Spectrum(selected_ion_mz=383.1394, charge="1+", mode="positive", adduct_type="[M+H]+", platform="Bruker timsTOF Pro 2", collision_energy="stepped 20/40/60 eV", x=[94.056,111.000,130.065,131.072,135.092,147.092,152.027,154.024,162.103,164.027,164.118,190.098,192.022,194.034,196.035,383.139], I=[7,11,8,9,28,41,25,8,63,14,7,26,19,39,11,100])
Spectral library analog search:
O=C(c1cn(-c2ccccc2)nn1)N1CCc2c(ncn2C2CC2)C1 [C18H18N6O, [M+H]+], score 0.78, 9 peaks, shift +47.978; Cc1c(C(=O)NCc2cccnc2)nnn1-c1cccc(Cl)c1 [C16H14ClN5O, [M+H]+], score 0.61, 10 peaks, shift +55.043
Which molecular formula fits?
C19H19ClN6O
For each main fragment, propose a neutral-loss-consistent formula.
194.034 C11H4N3O+, 190.098 C10H12N3O+, 162.103 C9H12N3+, 147.092 C9H11N2+, 135.092 C8H11N2+, 131.072 C9H9N+, 130.065 C9H8N+, 111.000 C6H4Cl+
Going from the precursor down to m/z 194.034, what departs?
C8H16ClN3
Any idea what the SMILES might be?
Cc1c(C(=O)N2CCc3c(ncn3C3CC3)C2)nnn1-c1cccc(Cl)c1
